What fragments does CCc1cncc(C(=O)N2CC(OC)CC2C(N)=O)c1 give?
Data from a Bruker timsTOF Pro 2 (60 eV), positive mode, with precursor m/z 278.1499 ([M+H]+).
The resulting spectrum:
S (above 30% of base peak) | 77.0394	79.0551	106.0661
M (5-30%) | 78.0357	80.0502	134.0613
W (below 5%) | 93.0582	104.0505
CCS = 165.8
